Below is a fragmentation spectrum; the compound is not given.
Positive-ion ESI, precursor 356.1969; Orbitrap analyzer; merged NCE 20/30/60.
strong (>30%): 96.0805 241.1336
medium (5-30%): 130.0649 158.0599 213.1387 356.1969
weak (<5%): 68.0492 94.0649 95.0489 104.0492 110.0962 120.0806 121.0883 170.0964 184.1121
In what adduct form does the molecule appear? [M+H]+
State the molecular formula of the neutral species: C20H25N3O3
Structural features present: amide; tertiary amine; benzene ring; piperidine; morpholine
Predicted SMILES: O=C(C1CCCCN1Cc1cc(-c2ccccc2)no1)N1CCOCC1
